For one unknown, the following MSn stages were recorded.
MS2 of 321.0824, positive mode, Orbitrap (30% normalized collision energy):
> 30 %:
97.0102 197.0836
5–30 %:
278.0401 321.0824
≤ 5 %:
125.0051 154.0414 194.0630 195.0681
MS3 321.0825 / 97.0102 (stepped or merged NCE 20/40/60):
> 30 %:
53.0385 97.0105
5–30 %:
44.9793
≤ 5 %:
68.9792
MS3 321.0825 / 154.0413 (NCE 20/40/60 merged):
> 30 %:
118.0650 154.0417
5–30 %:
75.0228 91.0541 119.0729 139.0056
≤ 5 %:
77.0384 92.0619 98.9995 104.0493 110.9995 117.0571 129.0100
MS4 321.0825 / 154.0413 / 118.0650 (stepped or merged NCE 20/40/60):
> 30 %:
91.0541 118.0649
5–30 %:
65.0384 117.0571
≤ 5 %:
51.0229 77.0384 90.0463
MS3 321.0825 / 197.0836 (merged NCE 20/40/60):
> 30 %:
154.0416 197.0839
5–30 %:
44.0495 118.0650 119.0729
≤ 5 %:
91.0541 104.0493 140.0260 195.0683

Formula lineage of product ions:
C16H18ClN2OS+, minus C11H13ClN2O gives C5H5S+
C16H18ClN2OS+, minus C8H9NOS gives C8H9ClN+, minus ClH gives C8H8N+
C16H18ClN2OS+, minus C6H4OS gives C10H14ClN2+
adduct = [M+H]+
formula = C16H17ClN2OS
smiles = O=C(Cc1cccs1)N1CCN(c2cccc(Cl)c2)CC1
name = 1-(3-chlorophenyl)-4-(2-thienylacetyl)piperazine
